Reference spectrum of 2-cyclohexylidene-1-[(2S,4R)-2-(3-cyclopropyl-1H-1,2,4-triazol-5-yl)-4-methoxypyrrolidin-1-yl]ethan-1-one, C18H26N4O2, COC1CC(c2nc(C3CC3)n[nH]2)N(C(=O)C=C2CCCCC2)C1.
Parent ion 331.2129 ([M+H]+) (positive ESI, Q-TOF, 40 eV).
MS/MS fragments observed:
strong (>30%): 110.072 123.081 177.114 209.140
medium (5-30%): 79.055 95.086 100.077 136.088 160.088
weak (<5%): 81.035 93.071
Ion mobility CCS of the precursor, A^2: 184.8
